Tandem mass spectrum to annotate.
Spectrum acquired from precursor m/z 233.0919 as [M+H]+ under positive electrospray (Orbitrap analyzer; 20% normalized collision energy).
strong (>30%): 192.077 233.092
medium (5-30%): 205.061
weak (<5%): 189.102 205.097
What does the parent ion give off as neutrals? C2H4 (ethylene) to 205.061. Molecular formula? C12H12N2O3. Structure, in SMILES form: CCn1c(=O)c(C)nc2cc(C(=O)O)ccc21.
